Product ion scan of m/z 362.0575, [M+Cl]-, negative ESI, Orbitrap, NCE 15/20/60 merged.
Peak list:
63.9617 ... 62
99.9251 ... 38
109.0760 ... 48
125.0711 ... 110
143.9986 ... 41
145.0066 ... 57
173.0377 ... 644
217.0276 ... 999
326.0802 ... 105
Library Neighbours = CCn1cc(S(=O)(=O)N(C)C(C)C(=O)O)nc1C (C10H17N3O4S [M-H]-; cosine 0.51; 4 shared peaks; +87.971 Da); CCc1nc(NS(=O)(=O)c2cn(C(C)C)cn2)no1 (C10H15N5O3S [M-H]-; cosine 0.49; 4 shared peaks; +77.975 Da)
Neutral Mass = 327.0889
Formula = C13H17N3O5S
Fragments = 326.0802 C13H16N3O5S-; 125.0711 C6H9N2O-; 109.0760 C6H9N2-; 63.9617 O2S-
Smiles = CCN1C=C(C(=O)OCc2c(C)noc2C)C(C)=NS1(=O)=O
Name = (3,5-DIMETHYL-4-ISOXAZOLYL)METHYL 2-ETHYL-5-METHYL-2H-1,2,6-THIADIAZINE-4-CARBOXYLATE 1,1-DIOXIDE
